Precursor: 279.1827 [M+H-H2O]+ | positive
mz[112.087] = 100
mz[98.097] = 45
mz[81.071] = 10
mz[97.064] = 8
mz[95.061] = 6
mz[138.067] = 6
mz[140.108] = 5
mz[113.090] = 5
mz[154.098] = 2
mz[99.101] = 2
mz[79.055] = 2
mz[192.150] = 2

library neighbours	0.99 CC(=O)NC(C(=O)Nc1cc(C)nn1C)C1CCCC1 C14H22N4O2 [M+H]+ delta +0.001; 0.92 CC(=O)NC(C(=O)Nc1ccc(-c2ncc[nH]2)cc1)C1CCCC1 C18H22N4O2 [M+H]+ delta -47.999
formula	C14H24N4O3
fragments	140.108 C8H14NO+, 138.067 C6H8N3O+, 112.087 C5H10N3+, 98.097 C6H12N+, 97.064 C6H9O+, 95.061 C5H7N2+, 81.071 C6H9+
groups	amide, tertiary amine, urea, piperidine, morpholine
smiles	O=C(CN1CCCC(N2CCNC2=O)C1)N1CCOCC1
instrument	Bruker timsTOF Pro 2
collision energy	40 eV
ccs	170.4
